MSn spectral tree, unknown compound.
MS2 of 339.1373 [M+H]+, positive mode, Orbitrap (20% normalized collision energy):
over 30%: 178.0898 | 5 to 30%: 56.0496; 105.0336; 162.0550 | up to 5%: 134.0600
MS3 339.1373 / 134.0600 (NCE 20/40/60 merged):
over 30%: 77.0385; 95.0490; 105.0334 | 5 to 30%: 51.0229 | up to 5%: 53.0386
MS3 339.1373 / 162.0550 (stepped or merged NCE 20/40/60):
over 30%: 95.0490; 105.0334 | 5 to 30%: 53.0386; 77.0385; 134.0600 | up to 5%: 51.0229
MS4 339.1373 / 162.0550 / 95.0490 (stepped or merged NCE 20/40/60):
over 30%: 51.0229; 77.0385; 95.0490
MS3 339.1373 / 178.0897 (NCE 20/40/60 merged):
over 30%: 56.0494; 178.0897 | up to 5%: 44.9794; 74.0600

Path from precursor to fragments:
C16H23N2O4S+, minus C8H15NO3S gives C8H8NO+
C16H23N2O4S+, minus C7H15NO2S gives C9H8NO2+
C16H23N2O4S+, minus C9H7NO2 gives C7H16NO2S+
FORMULA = C16H22N2O4S
SMILES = CC(C)CS(=O)(=O)C1CN(C(=O)CNC(=O)c2ccccc2)C1
